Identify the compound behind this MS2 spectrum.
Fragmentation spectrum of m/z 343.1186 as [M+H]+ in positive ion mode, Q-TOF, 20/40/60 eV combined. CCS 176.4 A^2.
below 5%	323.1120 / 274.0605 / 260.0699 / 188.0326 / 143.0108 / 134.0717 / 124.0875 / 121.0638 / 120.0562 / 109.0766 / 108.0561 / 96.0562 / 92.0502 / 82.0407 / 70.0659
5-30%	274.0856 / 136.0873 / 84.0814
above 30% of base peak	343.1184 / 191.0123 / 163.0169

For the [M+H]+ case the neutral comes to 343.1186 - 1.0073 = 342.1113 Da.
10 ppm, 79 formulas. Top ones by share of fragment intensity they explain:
C10H12F2N10O2 +0.1 ppm, 100%
C12H15F5N4O2 -0.6 ppm, 100%
C20H14N4O2 -1.0 ppm, 99%
C15H15ClN8 +1.5 ppm, 99%
C15H14F4N4O +2.8 ppm, 100%
Fragment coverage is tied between C15H14F4N4O and C10H12F2N10O2; the assignment is C15H14F4N4O (+2.8 ppm, RDBE 9).
Major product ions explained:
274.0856 C13H12F4NO+, loss of C2H3N3
191.0123 C8H3F4O+, loss of C7H12N4
163.0169 C7H3F4+, loss of C8H12N4O
136.0873 C7H10N3+, loss of C8H5F4NO
124.0875 C6H10N3+, loss of C9H5F4NO
108.0561 C5H6N3+, loss of C10H9F4NO
84.0814 C5H10N+, loss of C10H5F4N3O; tetrahydropyridinium (piperidine type)
Assigned: 1-[2-fluoro-5-(trifluoromethyl)benzoyl]-2-(1H-1,2,4-triazol-3-yl)piperidine / C15H14F4N4O / O=C(c1cc(C(F)(F)F)ccc1F)N1CCCCC1c1nc[nH]n1
